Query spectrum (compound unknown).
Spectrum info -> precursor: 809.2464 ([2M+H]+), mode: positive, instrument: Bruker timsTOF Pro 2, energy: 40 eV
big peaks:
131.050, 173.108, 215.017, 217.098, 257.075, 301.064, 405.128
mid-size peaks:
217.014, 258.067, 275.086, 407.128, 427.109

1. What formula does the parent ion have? C46H41N4O6S2+
2. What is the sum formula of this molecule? C23H20N2O3S
3. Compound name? 7-phenyl-1-{4H-thieno[3,2-c]chromene-2-carbonyl}-1,4-diazepan-5-one
4. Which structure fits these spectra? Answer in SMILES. O=C1CC(c2ccccc2)N(C(=O)c2cc3c(s2)-c2ccccc2OC3)CCN1
